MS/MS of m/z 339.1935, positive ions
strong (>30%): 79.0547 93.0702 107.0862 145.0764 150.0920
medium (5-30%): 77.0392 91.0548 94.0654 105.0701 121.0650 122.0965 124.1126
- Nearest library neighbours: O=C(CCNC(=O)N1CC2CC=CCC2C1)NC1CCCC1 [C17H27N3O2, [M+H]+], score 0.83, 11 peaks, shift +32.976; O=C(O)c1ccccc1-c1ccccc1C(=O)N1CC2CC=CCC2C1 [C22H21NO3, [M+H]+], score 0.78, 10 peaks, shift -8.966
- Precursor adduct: [M+H]+
- Elemental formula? C18H22N6O
- Suggested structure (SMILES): C1=CCC2CN(C(=O)NC(C)c3nnnn3-c3ccccc3)CC2C1
- Which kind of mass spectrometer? Bruker timsTOF Pro 2
- Which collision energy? 40 eV
- CCS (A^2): 185.9
